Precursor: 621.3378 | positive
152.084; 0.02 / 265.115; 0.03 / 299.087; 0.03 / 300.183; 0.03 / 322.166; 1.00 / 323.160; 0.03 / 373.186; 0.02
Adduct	[2M+Na]+
Formula	C16H21N5O
Smiles	Cc1cc(C#N)nc(NC2CCC(C(=O)N3CCCC3)C2)n1
Name	6-methyl-2-{[(1S,3R)-3-(pyrrolidine-1-carbonyl)cyclopentyl]amino}pyrimidine-4-carbonitrile
Instrument	Bruker timsTOF Pro 2
Collision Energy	40 eV
Ccs	244.3
